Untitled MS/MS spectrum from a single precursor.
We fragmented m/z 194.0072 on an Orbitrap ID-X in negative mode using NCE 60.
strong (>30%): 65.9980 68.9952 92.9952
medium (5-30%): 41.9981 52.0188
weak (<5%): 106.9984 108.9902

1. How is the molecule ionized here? [M-H]-
2. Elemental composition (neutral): C6H4F3NO3
3. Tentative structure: FC(F)(F)c1onc(C)c1C(=O)O
